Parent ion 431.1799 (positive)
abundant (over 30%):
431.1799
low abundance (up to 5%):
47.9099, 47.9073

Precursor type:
[M+H]+
Best-fit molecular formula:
C21H21F3N6O
Instrument:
Orbitrap ID-X
CE:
NCE 20%
